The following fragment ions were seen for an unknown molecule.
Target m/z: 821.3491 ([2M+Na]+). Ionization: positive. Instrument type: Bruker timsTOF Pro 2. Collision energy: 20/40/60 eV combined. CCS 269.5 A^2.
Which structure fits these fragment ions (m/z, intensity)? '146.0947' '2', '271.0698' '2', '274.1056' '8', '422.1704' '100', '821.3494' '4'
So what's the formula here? C21H25N3O5. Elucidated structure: C(=O)(O)C1CC2CCCCC2N1C(=O)CCc1nc(-c2ccc(OC)cc2)no1.
